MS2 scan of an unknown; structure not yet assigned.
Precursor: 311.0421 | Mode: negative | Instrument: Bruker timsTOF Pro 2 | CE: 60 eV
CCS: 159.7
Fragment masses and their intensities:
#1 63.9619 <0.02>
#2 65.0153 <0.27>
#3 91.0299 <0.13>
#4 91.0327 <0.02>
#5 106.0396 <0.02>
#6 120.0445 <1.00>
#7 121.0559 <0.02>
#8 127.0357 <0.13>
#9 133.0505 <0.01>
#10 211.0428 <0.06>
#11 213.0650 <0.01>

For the [M-H]- case the neutral comes to 311.0421 + 1.0073 = 312.0494 Da.
Formula: C12H10F2N4O2S, +0.4 ppm, RDBE 9 (one of 80 candidates at 10 ppm).
Diagnostic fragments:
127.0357 C7H5F2-, loss of C5H4N4O2S
91.0299 C5H3N2-, loss of C7H6F2N2O2S
Compound: n1[nH]c(NS(=O)(=O)Cc2ccc(F)cc2F)c(C#N)c1C; Formula: C12H10F2N4O2S
